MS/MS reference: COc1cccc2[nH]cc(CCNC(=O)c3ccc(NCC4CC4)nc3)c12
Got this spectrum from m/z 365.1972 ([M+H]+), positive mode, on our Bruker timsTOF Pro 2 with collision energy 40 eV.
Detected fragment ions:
<mz_array>175.087 121.040 174.092 204.114 159.069 148.100 133.040 146.060 147.056 192.114 173.084 186.092 93.045 144.081 150.067 106.053 162.067 138.066</mz_array>
<intensity_array>100 76 30 16 15 12 9 6 5 5 5 4 3 3 3 2 2 2</intensity_array>
<label>"C10H11N2O+" "C6H5N2O+" "C11H12NO+" "C11H14N3O+" "" "C9H12N2+" "C7H5N2O+" "C9H8NO+" "C8H7N2O+" "C10H14N3O+" "" "" "C5H5N2+" "C10H10N+" "C7H8N3O+" "C6H6N2+" "C8H8N3O+" "C6H8N3O+"</label>
Ion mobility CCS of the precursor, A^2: 189.9
